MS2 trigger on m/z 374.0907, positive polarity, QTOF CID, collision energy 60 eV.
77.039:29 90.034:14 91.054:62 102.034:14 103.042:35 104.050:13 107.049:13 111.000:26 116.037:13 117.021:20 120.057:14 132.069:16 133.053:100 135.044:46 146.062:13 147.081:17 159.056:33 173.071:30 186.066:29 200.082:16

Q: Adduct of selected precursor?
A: [M+H]+
Q: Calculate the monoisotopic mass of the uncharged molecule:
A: 373.0829
Q: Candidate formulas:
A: C11H16ClN9O2S (-0.5 ppm), C8H20Cl2F3N7S (+1.1 ppm), C18H16ClN3O4 (+1.3 ppm), C8H19ClF3N5O4S (+9.6 ppm); 137 CHNOPSFCl formulas within 10 ppm
Q: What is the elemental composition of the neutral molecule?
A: C18H16ClN3O4
Q: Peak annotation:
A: 186.066 C10H8N3O+; 159.056 C9H7N2O+; 135.044 C8H7O2+; 91.054 C7H7+; 77.039 C6H5+
Q: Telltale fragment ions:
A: 77.039 = phenyl
Q: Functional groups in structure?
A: amide; methoxy; benzene ring; aryl chloride
Q: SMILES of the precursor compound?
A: COc1ccc(-c2nonc2NC(=O)C(C)Oc2ccccc2Cl)cc1
